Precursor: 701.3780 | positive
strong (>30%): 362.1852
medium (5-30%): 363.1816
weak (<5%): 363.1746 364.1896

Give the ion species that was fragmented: [2M+Na]+. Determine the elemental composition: C20H25N3O2. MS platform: Bruker timsTOF Pro 2. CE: 60 eV. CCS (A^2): 256.7.
